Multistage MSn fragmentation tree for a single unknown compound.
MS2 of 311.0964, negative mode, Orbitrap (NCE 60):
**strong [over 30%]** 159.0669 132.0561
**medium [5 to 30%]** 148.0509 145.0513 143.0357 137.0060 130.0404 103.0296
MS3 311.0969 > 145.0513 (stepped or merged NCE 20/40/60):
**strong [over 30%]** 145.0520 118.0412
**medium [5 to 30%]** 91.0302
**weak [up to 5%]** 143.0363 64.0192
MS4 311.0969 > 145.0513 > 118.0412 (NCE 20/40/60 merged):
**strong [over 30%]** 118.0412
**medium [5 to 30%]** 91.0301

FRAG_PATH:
C16H15N4OS- -(C9H10OS)-> C7H5N4- -(CHN)-> C6H4N3-
{"adduct": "[M-H]-", "formula": "C16H16N4OS", "smiles": "CSc1ccc(C(O)CNc2ncnc3ncccc23)cc1"}
